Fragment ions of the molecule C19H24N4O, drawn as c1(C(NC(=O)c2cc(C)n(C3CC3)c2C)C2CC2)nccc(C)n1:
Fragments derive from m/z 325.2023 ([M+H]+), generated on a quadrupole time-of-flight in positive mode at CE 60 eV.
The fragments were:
DOMINANT [over 30%] | 77.039, 91.055, 120.045, 121.053, 162.092
INTERMEDIATE [5 to 30%] | 93.058, 119.074, 134.097
